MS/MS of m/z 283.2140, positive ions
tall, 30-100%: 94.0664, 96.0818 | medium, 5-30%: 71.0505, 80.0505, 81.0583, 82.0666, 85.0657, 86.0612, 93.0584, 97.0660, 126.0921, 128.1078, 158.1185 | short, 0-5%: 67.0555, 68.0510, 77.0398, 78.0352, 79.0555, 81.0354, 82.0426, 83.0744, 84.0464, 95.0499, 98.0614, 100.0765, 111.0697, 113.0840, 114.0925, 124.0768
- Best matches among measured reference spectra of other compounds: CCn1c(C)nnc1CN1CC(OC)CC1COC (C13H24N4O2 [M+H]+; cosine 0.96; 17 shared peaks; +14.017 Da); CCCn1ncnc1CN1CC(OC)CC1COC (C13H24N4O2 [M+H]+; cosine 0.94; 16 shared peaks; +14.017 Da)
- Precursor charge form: [M+H]+
- Candidate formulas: C11H27FN4O3 (0.0 ppm), C14H26N4O2 (+4.1 ppm), C9H27ClN8 (+7.1 ppm), C9H24F2N8 (-8.8 ppm)
- What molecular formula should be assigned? C14H26N4O2
- Molecular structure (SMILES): C(OC)C1CC(OC)CN1Cc1nnc(C)n1CCC
- Instrument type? Bruker timsTOF Pro 2
- Energy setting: 60 eV
- CCS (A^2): 165.7
